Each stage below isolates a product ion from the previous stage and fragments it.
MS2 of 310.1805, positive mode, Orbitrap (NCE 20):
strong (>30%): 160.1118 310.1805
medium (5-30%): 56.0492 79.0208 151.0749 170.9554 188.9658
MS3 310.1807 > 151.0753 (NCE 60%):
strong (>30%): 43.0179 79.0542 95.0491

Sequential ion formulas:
C20H24NO2+ -(C11H13N)-> C9H11O2+
Precursor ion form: [M+H-H2O]+
What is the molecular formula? C20H25NO3
Annotated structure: CC(C(O)c1ccc(O)cc1)N1CCC(O)(c2ccccc2)CC1
Compound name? Traxoprodil
